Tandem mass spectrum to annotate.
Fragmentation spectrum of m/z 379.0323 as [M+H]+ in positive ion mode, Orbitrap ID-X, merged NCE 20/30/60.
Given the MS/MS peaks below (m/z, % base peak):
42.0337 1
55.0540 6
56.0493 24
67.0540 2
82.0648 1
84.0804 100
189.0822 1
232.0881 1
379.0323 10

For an [M+H]+ ion, the uncharged species has mass 379.0323 - 1.0073 = 378.0250 Da.
Allowing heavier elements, C13H19BrN2O4S fits at +0.4 ppm (RDBE 5).
Interpreting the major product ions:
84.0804 C5H10N+, loss of C8H10BrNO4S; tetrahydropyridinium (piperidine type)
56.0493 C3H6N+, loss of C10H14BrNO4S
55.0540 C4H7+, loss of C9H13BrN2O4S
Fragment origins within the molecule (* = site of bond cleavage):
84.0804 *C1CCCNC1
The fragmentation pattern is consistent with COc1cc(S(=O)(=O)NC2CCCNC2)c(OC)cc1Br, formula C13H19BrN2O4S.
